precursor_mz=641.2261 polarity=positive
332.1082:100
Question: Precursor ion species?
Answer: [2M+Na]+
Question: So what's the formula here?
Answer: C16H17F2NO3
Question: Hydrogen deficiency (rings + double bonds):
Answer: 8
Question: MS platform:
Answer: Bruker timsTOF Pro 2
Question: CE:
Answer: 40 eV
Question: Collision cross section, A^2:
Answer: 241.1
